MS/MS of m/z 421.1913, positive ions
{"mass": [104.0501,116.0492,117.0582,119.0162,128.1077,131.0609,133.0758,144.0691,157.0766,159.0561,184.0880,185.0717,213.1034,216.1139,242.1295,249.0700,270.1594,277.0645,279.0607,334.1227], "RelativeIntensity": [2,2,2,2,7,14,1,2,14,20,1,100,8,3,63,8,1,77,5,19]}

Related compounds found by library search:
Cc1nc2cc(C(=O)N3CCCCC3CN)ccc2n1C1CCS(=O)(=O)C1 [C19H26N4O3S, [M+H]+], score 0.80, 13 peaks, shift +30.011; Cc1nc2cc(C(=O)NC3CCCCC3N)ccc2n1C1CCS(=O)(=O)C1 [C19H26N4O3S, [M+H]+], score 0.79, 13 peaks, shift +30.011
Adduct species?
[M+H]+
Exact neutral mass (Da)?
420.1831
Suggest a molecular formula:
C20H28N4O4S
Note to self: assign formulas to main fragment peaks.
334.1227 C16H20N3O3S+; 277.0645 C13H13N2O3S+; 242.1295 C14H16N3O+; 213.1034 C13H13N2O+; 185.0717 C11H9N2O+; 159.0561 C9H7N2O+; 157.0766 C10H9N2+; 131.0609 C8H7N2+
In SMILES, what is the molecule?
Cc1nc2cc(C(=O)NC(C)CN3CCOCC3)ccc2n1C1CCS(=O)(=O)C1
MS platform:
Bruker timsTOF Pro 2
Energy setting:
60 eV
CCS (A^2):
211.2
